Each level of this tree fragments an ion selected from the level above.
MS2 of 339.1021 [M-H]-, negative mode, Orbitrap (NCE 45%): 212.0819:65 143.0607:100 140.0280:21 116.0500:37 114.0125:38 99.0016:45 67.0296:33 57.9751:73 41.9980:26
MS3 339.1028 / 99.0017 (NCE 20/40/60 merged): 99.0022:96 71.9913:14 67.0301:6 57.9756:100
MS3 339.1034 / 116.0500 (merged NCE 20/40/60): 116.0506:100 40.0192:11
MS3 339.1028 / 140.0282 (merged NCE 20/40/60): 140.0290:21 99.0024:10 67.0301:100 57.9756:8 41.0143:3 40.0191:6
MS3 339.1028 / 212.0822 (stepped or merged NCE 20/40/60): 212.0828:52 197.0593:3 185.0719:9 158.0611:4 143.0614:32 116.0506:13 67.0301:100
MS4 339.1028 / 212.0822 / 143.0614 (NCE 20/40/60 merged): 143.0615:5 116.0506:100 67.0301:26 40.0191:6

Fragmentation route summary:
C16H15N6OS-, minus C13H12N4O gives C3H3N2S-
C16H15N6OS-, minus C8H9N5OS gives C8H6N-
C16H15N6OS-, minus C11H9N3O gives C5H6N3S-
C16H15N6OS-, minus C4H5N3S gives C12H10N3O-, minus C3H3NO gives C9H7N2-
Which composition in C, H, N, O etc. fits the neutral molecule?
C16H16N6OS
Any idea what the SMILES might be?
Cc1nnc(N2CC(NC(=O)c3cccc(-n4cccn4)c3)C2)s1
